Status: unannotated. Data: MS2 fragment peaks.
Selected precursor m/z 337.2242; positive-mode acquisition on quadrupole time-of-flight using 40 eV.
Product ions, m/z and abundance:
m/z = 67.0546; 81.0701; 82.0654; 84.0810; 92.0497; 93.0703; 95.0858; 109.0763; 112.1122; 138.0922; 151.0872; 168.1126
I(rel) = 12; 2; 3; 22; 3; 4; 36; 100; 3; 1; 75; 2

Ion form [M+H]+; neutral M computed as 337.2242 - 1.0073 = 336.2169.
Accurate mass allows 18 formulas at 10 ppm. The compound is C17H28N4O3 (+2.3 ppm, 6 rings plus double bonds).
Main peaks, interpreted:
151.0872 C8H11N2O+, loss of C9H18N2O2
109.0763 C6H9N2+, loss of C11H20N2O3
95.0858 C7H11+, loss of C10H18N4O3
93.0703 C7H9+, loss of C10H20N4O3
84.0810 C5H10N+, loss of C12H19N3O3
67.0546 C5H7+, loss of C12H22N4O3
Rough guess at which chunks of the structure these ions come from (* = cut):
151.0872 *C1(c2noc(C)n2)CCCC1
95.0858 *CCC1(C*)CCC1
93.0703 *CCC1(C*)CCC1
Matched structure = 3-{[1-(2-methoxyethyl)cyclobutyl]methyl}-1-[1-(5-methyl-1,2,4-oxadiazol-3-yl)cyclopentyl]urea, C17H28N4O3, COCCC1(CNC(=O)NC2(c3noc(C)n3)CCCC2)CCC1
